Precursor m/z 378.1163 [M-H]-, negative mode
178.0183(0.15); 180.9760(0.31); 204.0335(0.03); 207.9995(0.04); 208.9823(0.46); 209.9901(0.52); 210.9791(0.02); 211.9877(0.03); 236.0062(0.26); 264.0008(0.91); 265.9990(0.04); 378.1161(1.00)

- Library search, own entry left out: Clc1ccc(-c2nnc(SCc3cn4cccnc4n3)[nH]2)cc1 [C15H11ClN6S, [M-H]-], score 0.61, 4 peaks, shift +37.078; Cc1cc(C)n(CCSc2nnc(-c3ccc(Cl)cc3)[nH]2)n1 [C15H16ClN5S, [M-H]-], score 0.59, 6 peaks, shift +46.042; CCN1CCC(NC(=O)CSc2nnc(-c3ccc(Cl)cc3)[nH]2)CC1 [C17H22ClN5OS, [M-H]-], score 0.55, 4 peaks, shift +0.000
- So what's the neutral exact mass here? 379.1234
- what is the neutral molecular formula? C17H22ClN5OS
- Structure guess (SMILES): CCN1CCN(C(=O)C(C)Sc2nnc(-c3ccc(Cl)cc3)[nH]2)CC1
- Instrument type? Bruker timsTOF Pro 2
- Energy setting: 20/40/60 eV combined
- Collision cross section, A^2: 193.1
